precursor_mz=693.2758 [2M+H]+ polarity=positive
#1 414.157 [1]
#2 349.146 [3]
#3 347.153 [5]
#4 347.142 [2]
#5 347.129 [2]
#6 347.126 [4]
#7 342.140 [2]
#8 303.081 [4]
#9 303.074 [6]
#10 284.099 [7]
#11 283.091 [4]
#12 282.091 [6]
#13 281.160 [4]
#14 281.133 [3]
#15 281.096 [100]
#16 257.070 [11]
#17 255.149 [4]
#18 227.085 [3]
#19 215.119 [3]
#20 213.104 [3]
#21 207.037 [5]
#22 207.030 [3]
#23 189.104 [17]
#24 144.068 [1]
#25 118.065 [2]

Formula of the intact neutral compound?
C18H22N2O3S
How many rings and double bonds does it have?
9
Does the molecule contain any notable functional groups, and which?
amide, aniline nitrogen, sulfonamide, benzene ring
Canonical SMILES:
Cc1ccc(NC(=O)C2CC3C=CC2C3)cc1N1CCCS1(=O)=O
Instrument:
Bruker timsTOF Pro 2
Energy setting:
60 eV
CCS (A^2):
245.9
